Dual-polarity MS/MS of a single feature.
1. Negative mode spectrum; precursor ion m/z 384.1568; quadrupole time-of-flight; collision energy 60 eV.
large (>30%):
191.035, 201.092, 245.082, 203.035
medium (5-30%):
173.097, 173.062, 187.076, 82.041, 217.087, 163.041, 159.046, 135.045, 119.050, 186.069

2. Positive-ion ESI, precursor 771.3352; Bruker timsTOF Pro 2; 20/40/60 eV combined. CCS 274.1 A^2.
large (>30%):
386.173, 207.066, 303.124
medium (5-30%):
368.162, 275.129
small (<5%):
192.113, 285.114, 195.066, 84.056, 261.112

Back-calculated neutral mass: 385.1641 from 384.1568 as [M-H]-, 385.1640 from 771.3352 as [2M+H]+.
Formula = C20H23N3O5
Fragments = from the [2M+H]+ precursor, 386.173 C20H24N3O5+, 368.162 C20H22N3O4+, 192.113 C10H14N3O+
Smiles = COc1c(C)c2c(c(O)c1CC=C(C)CCC(=O)Nc1cn[nH]c1)C(=O)OC2
